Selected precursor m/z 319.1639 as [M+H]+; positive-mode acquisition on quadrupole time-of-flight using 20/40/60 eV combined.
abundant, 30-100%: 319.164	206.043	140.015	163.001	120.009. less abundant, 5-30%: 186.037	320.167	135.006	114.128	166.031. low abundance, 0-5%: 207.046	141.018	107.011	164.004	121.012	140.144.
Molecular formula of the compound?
C15H21F3N2O2
Which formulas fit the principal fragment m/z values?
206.043 C8H7F3NO2+, 163.001 C6H2F3O2+, 140.015 C6H3FNO2+
Which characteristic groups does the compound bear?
amide, tertiary amine, piperidine, furan, trifluoromethyl
Structure, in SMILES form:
CCC1CCCCN1CCNC(=O)c1ccoc1C(F)(F)F
Identified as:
N-[2-(2-ethylpiperidin-1-yl)ethyl]-2-(trifluoromethyl)furan-3-carboxamide
